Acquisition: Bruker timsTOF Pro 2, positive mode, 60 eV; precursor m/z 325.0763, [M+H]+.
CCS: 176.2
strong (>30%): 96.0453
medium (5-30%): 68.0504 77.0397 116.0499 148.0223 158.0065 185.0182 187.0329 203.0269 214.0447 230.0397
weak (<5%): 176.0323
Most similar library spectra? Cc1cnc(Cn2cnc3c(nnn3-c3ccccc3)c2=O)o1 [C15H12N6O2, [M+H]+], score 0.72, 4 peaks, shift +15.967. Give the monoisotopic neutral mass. 324.0681. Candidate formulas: C9H18F2O8S (-0.1 ppm), C13H13FN4O3S (-0.7 ppm), C16H12N4O2S (+2.9 ppm), C11H20Cl2F2O4 (-5.1 ppm), C9H15F3O9 (+6.8 ppm); 93 CHNOPSFCl formulas within 10 ppm. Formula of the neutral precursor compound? C16H12N4O2S. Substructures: benzene ring, pyrimidine. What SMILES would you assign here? Cc1cc(Cn2cnc3c(-c4ccccc4)nsc3c2=O)on1.
